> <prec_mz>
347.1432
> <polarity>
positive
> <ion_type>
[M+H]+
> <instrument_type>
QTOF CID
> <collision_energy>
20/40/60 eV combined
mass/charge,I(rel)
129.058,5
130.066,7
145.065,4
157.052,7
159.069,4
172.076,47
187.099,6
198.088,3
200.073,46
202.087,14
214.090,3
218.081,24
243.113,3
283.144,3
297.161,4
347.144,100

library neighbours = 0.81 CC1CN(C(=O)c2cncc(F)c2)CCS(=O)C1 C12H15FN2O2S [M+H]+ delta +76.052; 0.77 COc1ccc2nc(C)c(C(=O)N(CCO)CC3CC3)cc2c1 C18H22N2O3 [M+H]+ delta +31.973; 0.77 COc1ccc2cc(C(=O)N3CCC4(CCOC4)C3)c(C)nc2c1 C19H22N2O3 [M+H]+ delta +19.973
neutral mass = 346.1351
formula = C18H22N2O3S
fragments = 202.087 C12H12NO2+; 172.076 C11H10NO+; 130.066 C9H8N+
rdbe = 9
smiles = COc1ccc2cc(C(=O)N3CCC(C)S(=O)CC3)c(C)nc2c1
